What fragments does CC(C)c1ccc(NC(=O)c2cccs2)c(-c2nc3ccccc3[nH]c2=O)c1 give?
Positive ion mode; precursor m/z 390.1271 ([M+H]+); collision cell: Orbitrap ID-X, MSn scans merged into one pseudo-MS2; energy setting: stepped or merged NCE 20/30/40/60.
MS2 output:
82.9949 8 C4H3S+
110.9897 100 C5H3OS+
246.1025 11 C16H12N3+
247.0865 4 C16H11N2O+
262.1337 17 C17H16N3+
306.1237 4 C18H16N3O2+
372.1163 4 C22H18N3OS+
390.1267 10 C22H20N3O2S+
